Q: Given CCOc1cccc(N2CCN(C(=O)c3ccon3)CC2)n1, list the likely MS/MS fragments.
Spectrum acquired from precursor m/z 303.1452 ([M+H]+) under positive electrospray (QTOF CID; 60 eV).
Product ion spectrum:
INTENSE (above 30% of base peak): 94.029; 96.009; 123.056; 135.056; 137.072. MODERATE (5-30%): 78.035; 93.045; 95.025; 107.061; 111.056; 119.061; 149.072.
